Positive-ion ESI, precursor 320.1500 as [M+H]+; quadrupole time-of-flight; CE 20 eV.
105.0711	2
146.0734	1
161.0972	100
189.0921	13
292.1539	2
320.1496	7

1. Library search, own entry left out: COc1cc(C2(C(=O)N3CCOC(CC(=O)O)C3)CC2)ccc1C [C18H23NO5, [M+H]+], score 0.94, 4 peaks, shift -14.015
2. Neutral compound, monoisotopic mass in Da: 319.1420
3. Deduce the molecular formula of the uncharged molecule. C17H21NO5
4. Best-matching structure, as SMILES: COc1cc(C2(C(=O)N3CCOC(C(=O)O)C3)CC2)ccc1C
